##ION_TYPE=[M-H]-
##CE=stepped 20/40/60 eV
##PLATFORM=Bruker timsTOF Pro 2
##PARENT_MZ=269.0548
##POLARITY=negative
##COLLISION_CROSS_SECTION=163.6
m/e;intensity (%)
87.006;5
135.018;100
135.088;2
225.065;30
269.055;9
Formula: C12H9F3N2O2
Fragments: 225.065 C11H8F3N2-; 135.018 C4H2F3N2-
Neutral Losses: CO2 (carbon dioxide) to 225.065
Smiles: O=C(O)c1ccc(Cn2ccc(C(F)(F)F)n2)cc1
